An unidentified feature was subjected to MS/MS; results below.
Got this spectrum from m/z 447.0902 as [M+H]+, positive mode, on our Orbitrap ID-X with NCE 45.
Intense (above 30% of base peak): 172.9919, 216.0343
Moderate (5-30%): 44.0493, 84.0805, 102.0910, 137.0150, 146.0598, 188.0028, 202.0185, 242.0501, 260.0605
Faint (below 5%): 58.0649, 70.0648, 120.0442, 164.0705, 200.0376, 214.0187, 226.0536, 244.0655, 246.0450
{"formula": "C19H24Cl2N2O4S", "groups": "alcohol, tertiary amine, aniline nitrogen, sulfonamide, benzene ring, aryl chloride", "smiles": "CN(CCc1ccc(Cl)c(Cl)c1)CC(O)COc1ccc(NS(C)(=O)=O)cc1"}
